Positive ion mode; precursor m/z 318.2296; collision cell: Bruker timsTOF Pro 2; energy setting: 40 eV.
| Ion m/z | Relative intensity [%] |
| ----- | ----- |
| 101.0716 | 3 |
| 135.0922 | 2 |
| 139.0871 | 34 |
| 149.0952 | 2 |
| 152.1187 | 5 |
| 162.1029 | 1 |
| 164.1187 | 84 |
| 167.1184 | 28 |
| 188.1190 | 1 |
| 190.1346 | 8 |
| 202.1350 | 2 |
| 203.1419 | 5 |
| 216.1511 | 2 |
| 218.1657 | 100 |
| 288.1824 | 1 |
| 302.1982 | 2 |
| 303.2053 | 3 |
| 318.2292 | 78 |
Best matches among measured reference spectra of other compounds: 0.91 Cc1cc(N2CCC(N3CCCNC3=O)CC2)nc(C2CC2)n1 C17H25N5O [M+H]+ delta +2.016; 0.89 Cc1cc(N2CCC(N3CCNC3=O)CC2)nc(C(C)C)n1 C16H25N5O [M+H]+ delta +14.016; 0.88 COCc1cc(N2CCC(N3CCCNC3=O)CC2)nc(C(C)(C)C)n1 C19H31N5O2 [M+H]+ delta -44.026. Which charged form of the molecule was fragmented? [M+H]+. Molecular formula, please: C17H27N5O. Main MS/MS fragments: 303.2053 C16H25N5O+; 218.1657 C13H20N3+; 190.1346 C11H16N3+; 167.1184 C9H15N2O+; 164.1187 C9H14N3+; 152.1187 C8H14N3+; 139.0871 C7H11N2O+; 101.0716 C4H9N2O+. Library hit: 1-[1-(2-tert-butylpyrimidin-4-yl)piperidin-4-yl]-1,3-diazinan-2-one. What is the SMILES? CC(C)(C)c1nccc(N2CCC(N3CCCNC3=O)CC2)n1.
